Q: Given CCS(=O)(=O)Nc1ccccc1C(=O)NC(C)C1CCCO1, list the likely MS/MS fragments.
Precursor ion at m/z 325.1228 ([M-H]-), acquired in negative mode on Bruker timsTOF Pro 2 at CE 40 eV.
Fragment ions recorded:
peak_mz:91.042 rel:0.025
peak_mz:92.050 rel:0.327
peak_mz:117.045 rel:0.410
peak_mz:134.061 rel:0.031
peak_mz:135.056 rel:0.422
peak_mz:159.056 rel:0.102
peak_mz:197.108 rel:0.042
peak_mz:215.119 rel:0.143
peak_mz:216.102 rel:0.051
peak_mz:217.099 rel:0.092
peak_mz:233.130 rel:1.000
peak_mz:325.122 rel:0.054
Ion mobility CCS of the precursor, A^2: 184.9
